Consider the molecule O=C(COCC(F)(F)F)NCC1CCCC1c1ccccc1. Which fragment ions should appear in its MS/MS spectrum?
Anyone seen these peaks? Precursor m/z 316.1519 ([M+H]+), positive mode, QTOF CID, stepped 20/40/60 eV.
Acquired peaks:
s, above 30% of base peak: m/z 91.055 / 316.153
m, 5-30%: m/z 81.071 / 113.021 / 117.070 / 158.043 / 159.117 / 170.043
